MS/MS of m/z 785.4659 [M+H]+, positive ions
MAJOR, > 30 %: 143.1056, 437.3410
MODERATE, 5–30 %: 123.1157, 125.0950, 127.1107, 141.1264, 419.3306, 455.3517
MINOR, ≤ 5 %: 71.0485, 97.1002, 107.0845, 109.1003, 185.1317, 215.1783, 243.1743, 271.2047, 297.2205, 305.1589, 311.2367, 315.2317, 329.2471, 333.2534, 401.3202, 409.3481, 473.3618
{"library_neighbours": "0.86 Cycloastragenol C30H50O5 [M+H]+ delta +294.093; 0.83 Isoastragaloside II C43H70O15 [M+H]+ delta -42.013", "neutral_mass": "784.4609", "formula": "C41H68O14", "rdbe": "8", "name": "Isoastragaloside IV", "smiles": "CC(C)(OC1OC(CO)C(O)C(O)C1O)C1CCC(C)(C2C(O)CC3(C)C4CC(O)C5C(C)(C)C(OC6OCC(O)C(O)C6O)CCC56CC46CCC23C)O1", "main_family": "Fabaceae", "instrument": "Orbitrap ID-X", "collision_energy": "20% (normalized)"}
